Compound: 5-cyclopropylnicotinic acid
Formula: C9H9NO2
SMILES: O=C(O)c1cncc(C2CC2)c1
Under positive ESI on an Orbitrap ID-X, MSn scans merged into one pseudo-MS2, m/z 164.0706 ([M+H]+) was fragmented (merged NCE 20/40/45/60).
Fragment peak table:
164.071 100
136.076 42
118.065 29
91.054 27
120.081 21
65.038 21
108.044 11
92.049 8
117.057 8
53.039 6
52.018 4
89.039 4
80.049 4
93.057 4
95.049 3
110.060 3
